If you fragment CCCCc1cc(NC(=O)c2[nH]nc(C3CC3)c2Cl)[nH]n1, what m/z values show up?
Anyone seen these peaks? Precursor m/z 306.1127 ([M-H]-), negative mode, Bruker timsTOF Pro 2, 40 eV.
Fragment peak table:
164.083 999 C8H10N3O-
141.023 208 C6H6ClN2-
121.029 255
73.981 41
CCS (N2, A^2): 180.4
